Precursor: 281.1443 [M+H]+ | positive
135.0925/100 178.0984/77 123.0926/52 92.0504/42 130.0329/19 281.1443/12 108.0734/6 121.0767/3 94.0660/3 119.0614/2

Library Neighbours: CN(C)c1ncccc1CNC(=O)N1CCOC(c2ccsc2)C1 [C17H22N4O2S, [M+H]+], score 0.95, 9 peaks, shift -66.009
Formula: C13H20N4OS
Precursor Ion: C13H21N4OS+
Smiles: CN(C)c1ncccc1CNC(=O)N1CCSCC1
Instrument: Bruker timsTOF Pro 2
Collision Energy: stepped 20/40/60 eV
Ccs: 167.2
